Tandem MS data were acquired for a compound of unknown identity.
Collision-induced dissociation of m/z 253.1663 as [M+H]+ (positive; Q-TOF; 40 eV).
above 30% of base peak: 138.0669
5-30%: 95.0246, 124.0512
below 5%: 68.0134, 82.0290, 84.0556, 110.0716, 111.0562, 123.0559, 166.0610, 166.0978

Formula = C12H20N4O2
Smiles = CCOc1cc(N(C)CC(=O)NC(C)C)ncn1
